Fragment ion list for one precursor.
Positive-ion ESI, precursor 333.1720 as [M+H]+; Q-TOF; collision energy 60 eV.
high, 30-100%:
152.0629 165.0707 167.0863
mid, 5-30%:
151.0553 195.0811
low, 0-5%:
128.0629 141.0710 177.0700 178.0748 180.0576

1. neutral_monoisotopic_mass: 332.1637
2. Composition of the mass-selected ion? C20H21N4O+
3. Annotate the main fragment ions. 195.0811 C14H11O+, 167.0863 C13H11+, 165.0707 C13H9+, 152.0629 C12H8+, 151.0553 C12H7+
4. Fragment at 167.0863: C13H11+
5. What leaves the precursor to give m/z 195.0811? C6H10N4
6. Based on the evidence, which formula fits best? C20H20N4O
7. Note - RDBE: 13
8. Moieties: amide; benzene ring
9. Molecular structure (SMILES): Cc1ccccc1-c1ccccc1C(=O)N1CCCn2nncc2C1
